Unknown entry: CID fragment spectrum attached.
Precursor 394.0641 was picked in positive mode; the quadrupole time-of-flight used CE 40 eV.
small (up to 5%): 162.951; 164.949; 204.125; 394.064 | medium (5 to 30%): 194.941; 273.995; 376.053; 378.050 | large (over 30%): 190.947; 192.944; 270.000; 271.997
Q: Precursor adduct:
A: [M+H]+
Q: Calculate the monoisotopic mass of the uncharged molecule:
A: 393.0559
Q: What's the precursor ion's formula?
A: C17H15Cl2FN5O+
Q: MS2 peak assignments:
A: 376.053 C17H13Cl2FN5+; 270.000 C11H7Cl2FN3+; 190.947 C7H2Cl2FO+
Q: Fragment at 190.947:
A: C7H2Cl2FO+
Q: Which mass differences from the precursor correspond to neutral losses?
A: H2O (water) to 376.053
Q: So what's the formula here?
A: C17H14Cl2FN5O
Q: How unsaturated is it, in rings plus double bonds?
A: 12
Q: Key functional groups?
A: amide, benzene ring, pyrazole, pyrimidine, aryl fluoride, aryl chloride
Q: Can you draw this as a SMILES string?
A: Cc1cc(C)nc(-n2nc(C)cc2NC(=O)c2cc(F)c(Cl)cc2Cl)n1
